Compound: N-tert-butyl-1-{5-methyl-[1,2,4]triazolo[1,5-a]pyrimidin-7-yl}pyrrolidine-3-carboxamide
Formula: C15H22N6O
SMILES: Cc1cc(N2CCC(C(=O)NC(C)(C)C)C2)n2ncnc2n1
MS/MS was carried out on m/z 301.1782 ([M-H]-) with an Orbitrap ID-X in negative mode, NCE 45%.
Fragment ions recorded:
140.1073 (100), 148.0620 (57), 202.1094 (6, C10H12N5-)
